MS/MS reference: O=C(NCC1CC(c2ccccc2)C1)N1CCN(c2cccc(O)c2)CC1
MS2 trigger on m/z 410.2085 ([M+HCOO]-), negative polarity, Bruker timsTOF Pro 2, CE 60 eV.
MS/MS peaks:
strong (>30%): 120.045 [C7H6NO-] 177.103 [C10H13N2O-]
medium (5-30%): 107.038 [C6H5NO-] 108.045 [C6H6NO-] 122.060 [C7H8NO-]
weak (<5%): 92.027
